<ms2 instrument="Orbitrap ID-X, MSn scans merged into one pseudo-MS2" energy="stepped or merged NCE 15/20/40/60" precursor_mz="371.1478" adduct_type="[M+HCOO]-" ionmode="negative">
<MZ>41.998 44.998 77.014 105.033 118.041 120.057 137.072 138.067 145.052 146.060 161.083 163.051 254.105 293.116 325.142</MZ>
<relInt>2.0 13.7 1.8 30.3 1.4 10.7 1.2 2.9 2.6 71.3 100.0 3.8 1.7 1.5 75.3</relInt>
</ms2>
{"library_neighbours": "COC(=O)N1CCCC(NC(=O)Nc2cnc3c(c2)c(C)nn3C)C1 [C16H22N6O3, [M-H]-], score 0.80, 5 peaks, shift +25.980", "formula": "C16H18N6O2", "fragments": "325.142 C16H17N6O2-; 163.051 C8H7N2O2-; 161.083 C8H9N4-; 146.060 C7H6N4-; 120.057 C6H6N3-", "smiles": "O=C(NCc1cccnc1OC)Nc1cnc2c(c1)c(C)nn2C"}
